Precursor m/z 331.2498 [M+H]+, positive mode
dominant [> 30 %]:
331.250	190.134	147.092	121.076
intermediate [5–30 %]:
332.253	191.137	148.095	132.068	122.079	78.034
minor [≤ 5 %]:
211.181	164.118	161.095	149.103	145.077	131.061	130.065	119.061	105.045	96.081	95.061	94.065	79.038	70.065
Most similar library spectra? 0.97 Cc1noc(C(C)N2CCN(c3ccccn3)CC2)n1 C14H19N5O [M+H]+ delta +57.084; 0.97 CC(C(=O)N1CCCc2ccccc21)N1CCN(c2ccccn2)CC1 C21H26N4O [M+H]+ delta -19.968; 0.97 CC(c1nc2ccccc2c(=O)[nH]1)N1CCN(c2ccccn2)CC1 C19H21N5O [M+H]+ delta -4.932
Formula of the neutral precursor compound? C19H30N4O
Canonical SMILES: CC1CCC(NC(=O)C(C)N2CCN(c3ccccn3)CC2)CC1
Instrument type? Bruker timsTOF Pro 2
CE: 20/40/60 eV combined
Collision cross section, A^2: 188.9
